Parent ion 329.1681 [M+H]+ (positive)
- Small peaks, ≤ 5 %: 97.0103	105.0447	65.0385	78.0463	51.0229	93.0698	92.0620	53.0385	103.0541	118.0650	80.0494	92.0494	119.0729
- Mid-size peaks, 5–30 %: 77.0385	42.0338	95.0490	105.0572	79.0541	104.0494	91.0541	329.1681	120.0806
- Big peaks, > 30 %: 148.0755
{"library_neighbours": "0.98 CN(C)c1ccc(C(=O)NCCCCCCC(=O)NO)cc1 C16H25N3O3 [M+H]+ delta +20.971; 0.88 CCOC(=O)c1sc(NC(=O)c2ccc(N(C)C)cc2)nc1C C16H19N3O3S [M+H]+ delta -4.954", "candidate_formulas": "C19H24N2OS (-0.3 ppm), C18H26ClFO2 (+0.9 ppm), C11H28N4O3S2 (+1.6 ppm), C21H25ClO (+4.4 ppm); 20 CHNOPSFCl formulas within 5 ppm", "formula": "C19H24N2OS", "fragments": "148.0755 C9H10NO+, 77.0385 C6H5+, 42.0338 C2H4N+", "smiles": "CN(C)c1ccc(C(=O)NCC2(c3cccs3)CCCC2)cc1", "instrument": "Orbitrap ID-X, MSn scans merged into one pseudo-MS2", "collision_energy": "merged NCE 20/30/40/60"}
